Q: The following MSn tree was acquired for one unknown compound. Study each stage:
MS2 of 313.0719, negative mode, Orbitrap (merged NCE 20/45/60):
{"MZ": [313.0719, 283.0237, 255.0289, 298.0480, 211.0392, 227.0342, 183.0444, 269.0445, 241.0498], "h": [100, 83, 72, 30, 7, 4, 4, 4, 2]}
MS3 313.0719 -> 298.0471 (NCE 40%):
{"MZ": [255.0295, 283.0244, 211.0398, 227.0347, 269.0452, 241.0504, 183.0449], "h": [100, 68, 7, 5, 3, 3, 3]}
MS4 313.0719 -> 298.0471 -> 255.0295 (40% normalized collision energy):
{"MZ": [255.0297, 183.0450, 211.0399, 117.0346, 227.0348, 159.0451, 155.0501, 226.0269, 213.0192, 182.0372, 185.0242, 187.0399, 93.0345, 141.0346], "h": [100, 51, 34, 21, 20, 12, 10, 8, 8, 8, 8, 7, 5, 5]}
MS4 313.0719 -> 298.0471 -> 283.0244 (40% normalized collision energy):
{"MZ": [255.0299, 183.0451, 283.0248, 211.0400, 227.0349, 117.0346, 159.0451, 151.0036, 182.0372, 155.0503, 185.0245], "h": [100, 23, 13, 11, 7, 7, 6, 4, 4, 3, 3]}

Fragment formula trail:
C17H13O6- -(CH3)-> C16H10O6- -(C2H3O)-> C14H7O5-
C17H13O6- -(CH3)-> C16H10O6- -(CH3)-> C15H7O6-
ADDUCT	[M-H]-
FORMULA	C17H14O6
CLASS	Phenylpropanoids and polyketides / Flavonoids
NAME	Ermanin
SMILES	COc1ccc(-c2oc3cc(O)cc(O)c3c(=O)c2OC)cc1
